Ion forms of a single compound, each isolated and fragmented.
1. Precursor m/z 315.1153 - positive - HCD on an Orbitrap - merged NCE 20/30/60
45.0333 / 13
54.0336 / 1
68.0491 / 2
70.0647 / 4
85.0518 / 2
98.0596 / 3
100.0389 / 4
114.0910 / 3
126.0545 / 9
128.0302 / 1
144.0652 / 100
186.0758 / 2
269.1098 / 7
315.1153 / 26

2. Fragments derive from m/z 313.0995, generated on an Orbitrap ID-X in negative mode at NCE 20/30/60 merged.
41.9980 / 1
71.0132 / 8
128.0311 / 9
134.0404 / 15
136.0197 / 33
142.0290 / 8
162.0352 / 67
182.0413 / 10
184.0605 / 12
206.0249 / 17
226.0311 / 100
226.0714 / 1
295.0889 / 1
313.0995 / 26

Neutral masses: 314.1080 from 315.1153 as [M+H]+, 314.1068 from 313.0995 as [M-H]-.
FORMULA	C14H16F2N2O4
FRAGMENTS	from the [M+H]+ precursor, 269.1098 C13H15F2N2O2+; 144.0652 C6H10NO3+; 126.0545 C6H8NO2+; 100.0389 C4H6NO2+; 45.0333 C2H5O+
SMILES	C1CN(C(CC(=O)Nc2ccc(F)cc2F)C(=O)O)CCO1
NAME	4-((2,4-difluorophenyl)amino)-2-morpholino-4-oxobutanoic acid
